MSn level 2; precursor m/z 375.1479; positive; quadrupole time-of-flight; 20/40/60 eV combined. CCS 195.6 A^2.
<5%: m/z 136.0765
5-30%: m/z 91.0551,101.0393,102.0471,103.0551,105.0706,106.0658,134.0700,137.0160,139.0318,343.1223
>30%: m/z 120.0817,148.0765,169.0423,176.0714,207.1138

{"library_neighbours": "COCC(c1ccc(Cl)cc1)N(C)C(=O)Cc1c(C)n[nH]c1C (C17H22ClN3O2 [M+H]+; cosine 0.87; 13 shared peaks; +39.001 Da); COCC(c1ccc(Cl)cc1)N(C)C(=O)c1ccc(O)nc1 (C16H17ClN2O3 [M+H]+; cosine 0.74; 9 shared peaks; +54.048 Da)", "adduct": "[M+H]+", "formula": "C20H23ClN2O3", "neutral_losses": "CH4O (methanol) to 343.1223", "smiles": "COCC(c1ccc(Cl)cc1)N(C)C(=O)c1ccc(CNC(C)=O)cc1", "name": "N-[1-(4-chlorophenyl)-2-methoxyethyl]-4-(acetamidomethyl)-N-methylbenzamide"}
